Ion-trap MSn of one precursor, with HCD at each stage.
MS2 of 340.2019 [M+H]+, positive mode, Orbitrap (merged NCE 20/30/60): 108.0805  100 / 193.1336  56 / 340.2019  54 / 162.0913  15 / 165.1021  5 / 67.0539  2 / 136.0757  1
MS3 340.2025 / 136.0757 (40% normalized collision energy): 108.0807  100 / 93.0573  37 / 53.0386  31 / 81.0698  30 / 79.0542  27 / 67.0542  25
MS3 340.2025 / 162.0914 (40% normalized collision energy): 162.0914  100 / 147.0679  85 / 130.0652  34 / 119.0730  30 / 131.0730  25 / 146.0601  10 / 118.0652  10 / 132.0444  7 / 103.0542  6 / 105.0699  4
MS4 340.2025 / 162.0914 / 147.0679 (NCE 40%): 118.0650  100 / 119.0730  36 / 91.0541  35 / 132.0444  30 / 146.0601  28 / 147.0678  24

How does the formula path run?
C20H26N3O2+, minus C12H16N2O gives C8H10NO+
C20H26N3O2+, minus C10H14N2O gives C10H12NO+, minus CH3 gives C9H9NO+
FORMULA: C20H25N3O2
NAME: 2-(2,5-dimethyl-1H-pyrrol-1-yl)-N-[3-(5-methoxy-1H-indol-1-yl)propyl]acetamide
SMILES: COc1ccc2c(ccn2CCCNC(=O)Cn2c(C)ccc2C)c1
